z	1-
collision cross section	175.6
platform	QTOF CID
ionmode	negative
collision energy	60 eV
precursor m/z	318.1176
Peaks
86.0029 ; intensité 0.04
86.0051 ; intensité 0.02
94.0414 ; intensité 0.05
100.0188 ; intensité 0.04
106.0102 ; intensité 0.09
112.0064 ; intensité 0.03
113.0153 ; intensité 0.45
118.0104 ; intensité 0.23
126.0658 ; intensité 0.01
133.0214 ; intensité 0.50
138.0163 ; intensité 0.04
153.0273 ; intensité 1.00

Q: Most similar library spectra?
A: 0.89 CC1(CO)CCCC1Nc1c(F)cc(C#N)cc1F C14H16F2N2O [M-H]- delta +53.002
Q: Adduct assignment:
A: [M-H]-
Q: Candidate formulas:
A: C9H23ClFN5O2S (+1.2 ppm), C15H15F2N5O (+1.3 ppm), C9H17F4N5O3 (-5.9 ppm), C8H20F2N5O4P (+8.7 ppm); 42 CHNOPSFCl formulas within 10 ppm
Q: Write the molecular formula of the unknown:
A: C15H15F2N5O
Q: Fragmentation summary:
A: 153.0273 C7H3F2N2-, 118.0104 C7HFN-, 106.0102 C6HFN-
Q: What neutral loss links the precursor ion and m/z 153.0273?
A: C8H11N3O
Q: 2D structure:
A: COCc1nc2n(n1)CC(Nc1c(F)cc(C#N)cc1F)CC2
